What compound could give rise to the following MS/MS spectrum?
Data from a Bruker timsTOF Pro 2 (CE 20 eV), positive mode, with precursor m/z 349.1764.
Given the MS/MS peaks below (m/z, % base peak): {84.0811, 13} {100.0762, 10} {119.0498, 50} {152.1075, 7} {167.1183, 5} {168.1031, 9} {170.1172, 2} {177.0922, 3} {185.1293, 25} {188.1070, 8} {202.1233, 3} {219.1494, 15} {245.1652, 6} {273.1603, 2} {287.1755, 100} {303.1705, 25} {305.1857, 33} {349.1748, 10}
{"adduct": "[M+H]+", "neutral_mass": "348.1685", "precursor_ion": "C18H25N2O5+", "fragments": "305.1857 C17H25N2O3+; 287.1755 C17H23N2O2+; 119.0498 C8H7O+", "neutral_losses": "CO2 (carbon dioxide) to 305.1857", "diagnostic_ions": "84.0811 = tetrahydropyridinium (piperidine type)", "formula": "C18H24N2O5", "rdbe": "8", "groups": "carboxylic acid, amide, methoxy, benzene ring, piperidine", "smiles": "COC(C)(C(=O)O)C(=O)N1CCC(NC(=O)c2cccc(C)c2)CC1"}
